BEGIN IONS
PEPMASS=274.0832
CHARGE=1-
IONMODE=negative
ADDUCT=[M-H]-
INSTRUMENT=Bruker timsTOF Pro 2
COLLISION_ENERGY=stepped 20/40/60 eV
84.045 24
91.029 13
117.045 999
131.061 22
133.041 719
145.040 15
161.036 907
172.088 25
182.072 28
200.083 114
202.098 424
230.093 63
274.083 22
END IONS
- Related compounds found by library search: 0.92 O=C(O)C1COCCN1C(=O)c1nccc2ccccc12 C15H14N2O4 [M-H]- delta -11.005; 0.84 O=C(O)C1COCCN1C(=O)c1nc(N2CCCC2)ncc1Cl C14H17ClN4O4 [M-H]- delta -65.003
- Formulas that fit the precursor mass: C13H13N3O4 (-0.5 ppm), C10H17ClF3NO2 (+1.8 ppm), C7H19Cl2N5O2 (-4.0 ppm), C7H18ClN3O6 (+7.5 ppm), C9H9N9O2 (+9.3 ppm); 27 CHNOPSFCl formulas within 10 ppm
- What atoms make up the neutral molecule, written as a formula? C13H13N3O4
- Fragment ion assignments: 202.098 C11H12N3O-, 200.083 C11H10N3O-, 161.036 C8H5N2O2-, 133.041 C7H5N2O-, 117.045 C7H5N2-
- Any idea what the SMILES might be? Cc1nc(C(=O)N2CCOCC2C(=O)O)ccc1C#N
